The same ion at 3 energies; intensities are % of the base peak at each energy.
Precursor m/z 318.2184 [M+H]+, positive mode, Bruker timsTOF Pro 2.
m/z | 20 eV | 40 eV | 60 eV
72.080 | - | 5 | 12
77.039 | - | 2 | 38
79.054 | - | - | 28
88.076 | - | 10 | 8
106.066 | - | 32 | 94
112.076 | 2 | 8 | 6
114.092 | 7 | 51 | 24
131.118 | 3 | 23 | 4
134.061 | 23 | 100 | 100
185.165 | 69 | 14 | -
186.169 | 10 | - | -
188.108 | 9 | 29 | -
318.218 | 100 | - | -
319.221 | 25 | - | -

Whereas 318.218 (C18H28N3O2+) is the most intense fragment under gentle conditions, 134.061 (C8H8NO+) prevails under harsh ones.
1. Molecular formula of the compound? C18H27N3O2
2. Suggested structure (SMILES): Cc1ccc(CC(=O)N(CC2CC2)CC2CN(C)CCO2)cn1
3. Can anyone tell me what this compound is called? N-(cyclopropylmethyl)-N-[(4-methylmorpholin-2-yl)methyl]-2-(6-methylpyridin-3-yl)acetamide
